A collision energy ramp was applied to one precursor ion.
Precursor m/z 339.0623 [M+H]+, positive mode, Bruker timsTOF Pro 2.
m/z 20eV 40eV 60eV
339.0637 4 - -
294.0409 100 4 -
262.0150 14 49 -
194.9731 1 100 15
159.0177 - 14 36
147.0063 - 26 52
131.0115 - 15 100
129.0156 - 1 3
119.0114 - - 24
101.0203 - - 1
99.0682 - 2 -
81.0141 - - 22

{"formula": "C12H13F3N2O4S", "smiles": "COC1CC(C(N)=O)N(S(=O)(=O)c2ccc(F)c(F)c2F)C1", "name": "(2S,4S)-4-methoxy-1-(2,3,4-trifluorobenzenesulfonyl)pyrrolidine-2-carboxamide"}
